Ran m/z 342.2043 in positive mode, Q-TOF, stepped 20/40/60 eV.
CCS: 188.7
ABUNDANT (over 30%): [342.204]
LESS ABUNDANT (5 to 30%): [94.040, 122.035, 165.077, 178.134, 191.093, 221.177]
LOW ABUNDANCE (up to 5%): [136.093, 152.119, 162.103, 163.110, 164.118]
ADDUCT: [M+H]+
PRECURSOR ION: C17H24N7O+
FORMULA: C17H23N7O
RDBE: 10
GROUPS: amide, aniline nitrogen, piperazine, pyrimidine
SMILES: C(=O)(c1nccnc1N)N1CCN(c2cc(C)nc(C(C)C)n2)CC1
NAME: 3-{4-[6-methyl-2-(propan-2-yl)pyrimidin-4-yl]piperazine-1-carbonyl}pyrazin-2-amine
